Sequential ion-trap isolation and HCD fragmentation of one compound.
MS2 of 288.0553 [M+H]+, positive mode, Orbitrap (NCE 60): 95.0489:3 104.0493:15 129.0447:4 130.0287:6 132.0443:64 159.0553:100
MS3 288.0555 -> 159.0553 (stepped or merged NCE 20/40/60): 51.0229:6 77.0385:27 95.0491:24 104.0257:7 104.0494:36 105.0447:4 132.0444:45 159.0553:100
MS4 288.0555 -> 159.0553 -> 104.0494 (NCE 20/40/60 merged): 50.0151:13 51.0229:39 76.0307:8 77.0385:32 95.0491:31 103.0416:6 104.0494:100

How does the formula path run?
C12H10N5O2S+ -(C3H3N3OS)-> C9H7N2O+ -(C2HNO)-> C7H6N+
{"formula": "C12H9N5O2S", "smiles": "O=C(Cn1ncc2ccccc2c1=O)Nc1nncs1"}
